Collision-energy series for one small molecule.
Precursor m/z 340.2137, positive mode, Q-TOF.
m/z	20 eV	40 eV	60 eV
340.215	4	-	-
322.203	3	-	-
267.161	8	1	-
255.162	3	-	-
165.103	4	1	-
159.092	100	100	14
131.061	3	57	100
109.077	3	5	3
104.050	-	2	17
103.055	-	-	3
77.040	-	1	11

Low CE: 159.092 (C10H11N2+) most intense. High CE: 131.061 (C8H7N2+) most intense.
Which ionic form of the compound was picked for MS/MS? [M+H]+. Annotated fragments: 159.092 C10H11N2+; 131.061 C8H7N2+; 104.050 C7H6N+; 77.040 C6H5+. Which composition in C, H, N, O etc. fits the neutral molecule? C19H25N5O. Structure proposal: CCn1nc(CNC2CCOC2c2cn(C)nc2C)c2ccccc21.
